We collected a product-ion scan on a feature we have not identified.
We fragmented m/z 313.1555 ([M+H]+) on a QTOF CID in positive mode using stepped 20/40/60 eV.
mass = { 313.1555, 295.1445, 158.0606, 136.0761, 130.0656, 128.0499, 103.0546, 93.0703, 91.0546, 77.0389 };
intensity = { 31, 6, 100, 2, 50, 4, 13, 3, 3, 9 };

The [M+H]+ assignment implies a neutral mass of 313.1555 - 1.0073 = 312.1482 Da.
Formula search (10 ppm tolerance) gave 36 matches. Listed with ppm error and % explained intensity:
C11H20N8OS +0.5 ppm, 97%
C18H20N2O3 +2.7 ppm, 100%
C12H21N6O2P +6.0 ppm, 100%
Parsimony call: C18H20N2O3 (+2.7 ppm, RDBE 10) beats C12H21N6O2P, which covers the fragments equally but needs more heteroatom kinds.
How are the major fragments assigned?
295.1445 C18H19N2O2+, loss of water (H2O)
158.0606 C10H8NO+, loss of C8H13NO2
130.0656 C9H8N+, loss of C9H13NO3
103.0546 C8H7+, loss of C10H14N2O3
77.0389 C6H5+, loss of C12H16N2O3; phenyl
Best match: 6-(1-methyl-1H-indole-4-carbonyl)-6-azaspiro[2.5]octane-1-carboxylic acid (C18H20N2O3), SMILES n1(C)ccc2c(C(=O)N3CCC4(CC3)CC4C(=O)O)cccc21
